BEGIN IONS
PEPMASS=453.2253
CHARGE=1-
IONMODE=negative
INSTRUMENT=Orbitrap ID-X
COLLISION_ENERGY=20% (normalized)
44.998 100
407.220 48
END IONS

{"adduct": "[M+HCOO]-", "candidate_formulas": "C22H28N6O2 (-0.7 ppm), C27H30F2O (+1.5 ppm), C19H34F6S (-3.5 ppm), C11H31ClF2N10O2 (-4.2 ppm); 39 CHNOPSFCl formulas within 5 ppm", "formula": "C22H28N6O2", "precursor_ion": "C23H29N6O4-", "name": "1-(4-{3-METHYL-5-PROPYL-[1,2,4]TRIAZOLO[4,3-A]PYRIMIDIN-7-YL}PIPERAZIN-1-YL)-2-PHENOXYPROPAN-1-ONE", "smiles": "CCCc1cc(N2CCN(C(=O)C(C)Oc3ccccc3)CC2)nc2nnc(C)n12"}
